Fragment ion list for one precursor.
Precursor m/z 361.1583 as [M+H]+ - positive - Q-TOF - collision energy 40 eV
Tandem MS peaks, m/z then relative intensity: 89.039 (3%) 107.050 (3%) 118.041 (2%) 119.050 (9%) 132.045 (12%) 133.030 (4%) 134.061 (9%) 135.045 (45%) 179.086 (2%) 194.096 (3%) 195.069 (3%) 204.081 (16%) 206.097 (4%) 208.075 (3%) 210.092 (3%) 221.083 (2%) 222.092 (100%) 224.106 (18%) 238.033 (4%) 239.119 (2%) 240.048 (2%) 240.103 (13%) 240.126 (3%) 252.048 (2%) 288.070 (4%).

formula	C19H24N2O3S
smiles	CC(C)(C)S(=O)(=O)Cc1cccc(NC(=O)c2cccc(CN)c2)c1
